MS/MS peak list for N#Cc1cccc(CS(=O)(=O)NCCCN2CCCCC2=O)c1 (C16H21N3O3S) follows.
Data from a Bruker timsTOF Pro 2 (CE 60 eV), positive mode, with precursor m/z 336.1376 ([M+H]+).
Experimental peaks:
- 84.081  47
- 89.039  49
- 90.034  3
- 100.076  2
- 112.076  14
- 116.050  100
- 140.108  5
